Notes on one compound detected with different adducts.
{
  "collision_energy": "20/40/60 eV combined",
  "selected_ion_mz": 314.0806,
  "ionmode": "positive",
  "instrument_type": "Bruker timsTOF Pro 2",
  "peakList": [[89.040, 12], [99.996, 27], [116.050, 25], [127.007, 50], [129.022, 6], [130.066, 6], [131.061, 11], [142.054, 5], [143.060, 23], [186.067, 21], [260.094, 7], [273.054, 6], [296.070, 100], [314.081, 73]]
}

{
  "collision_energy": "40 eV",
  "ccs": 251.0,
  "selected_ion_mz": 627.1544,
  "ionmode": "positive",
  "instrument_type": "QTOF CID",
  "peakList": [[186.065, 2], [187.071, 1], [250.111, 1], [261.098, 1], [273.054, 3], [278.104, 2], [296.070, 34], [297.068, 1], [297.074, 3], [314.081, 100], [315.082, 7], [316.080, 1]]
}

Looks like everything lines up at 313.0733 from 314.0806 as [M+H]+; 313.0736 from 627.1544 as [2M+H]+ neutral.
formula	C15H12ClN5O
fragments	from the [2M+H]+ precursor, 314.081 C15H13ClN5O+, 296.070 C15H11ClN5+
smiles	Cc1ncc(Cl)c(C(=O)Nc2cccc(-c3ccn[nH]3)c2)n1
